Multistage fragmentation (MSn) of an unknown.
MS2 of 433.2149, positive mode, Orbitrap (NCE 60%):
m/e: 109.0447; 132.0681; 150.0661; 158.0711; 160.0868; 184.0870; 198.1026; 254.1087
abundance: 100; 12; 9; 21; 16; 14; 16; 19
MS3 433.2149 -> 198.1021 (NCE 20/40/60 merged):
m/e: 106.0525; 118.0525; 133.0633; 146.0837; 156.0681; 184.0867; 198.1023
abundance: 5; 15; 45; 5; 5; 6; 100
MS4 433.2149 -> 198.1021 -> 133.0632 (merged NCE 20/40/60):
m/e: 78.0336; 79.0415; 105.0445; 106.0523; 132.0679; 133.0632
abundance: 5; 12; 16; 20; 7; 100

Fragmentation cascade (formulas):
C24H26FN6O+ -(C12H14FN3O)-> C12H12N3+ -(C5H5)-> C7H7N3+
ADDUCT	[M+H]+
FORMULA	C24H25FN6O
CLASS	Organoheterocyclic compounds / Benzimidazoles
NAME	Mizolastine
SMILES	CN(c1nccc(=O)[nH]1)C1CCN(c2nc3ccccc3n2Cc2ccc(F)cc2)CC1
